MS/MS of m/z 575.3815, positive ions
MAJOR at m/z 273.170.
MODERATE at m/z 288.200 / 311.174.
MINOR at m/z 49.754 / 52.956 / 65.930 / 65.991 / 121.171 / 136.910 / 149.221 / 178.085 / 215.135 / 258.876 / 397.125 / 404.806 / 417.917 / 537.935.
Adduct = [2M+H]+
Formula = C18H25NO2
Fragments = 273.170 C17H23NO2+
Smiles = O=C(N1CCCC(CO)CC1)C1(Cc2ccccc2)CC1
Instrument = Bruker timsTOF Pro 2
Collision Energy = 20 eV
